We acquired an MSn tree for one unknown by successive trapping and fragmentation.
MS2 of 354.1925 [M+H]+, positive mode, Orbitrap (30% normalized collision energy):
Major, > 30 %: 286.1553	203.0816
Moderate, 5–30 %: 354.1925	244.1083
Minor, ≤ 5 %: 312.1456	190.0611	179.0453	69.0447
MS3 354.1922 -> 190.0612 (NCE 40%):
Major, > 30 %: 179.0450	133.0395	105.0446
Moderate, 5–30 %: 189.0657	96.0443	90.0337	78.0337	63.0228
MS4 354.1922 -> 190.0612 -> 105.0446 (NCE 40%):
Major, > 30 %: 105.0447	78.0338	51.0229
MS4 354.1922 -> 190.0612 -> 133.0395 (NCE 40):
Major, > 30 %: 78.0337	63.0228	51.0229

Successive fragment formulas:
C19H24N5O2+ -(C10H16N2)-> C9H8N3O2+ -(C3H3NO2)-> C6H5N2+
C19H24N5O2+ -(C10H16N2)-> C9H8N3O2+ -(C2H3NO)-> C7H5N2O+
Q: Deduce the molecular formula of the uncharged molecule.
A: C19H23N5O2
Q: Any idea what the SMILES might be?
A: Cc1cc(C(=O)N2CCCC(n3ccnc3)C2)c2c(C(C)C)noc2n1
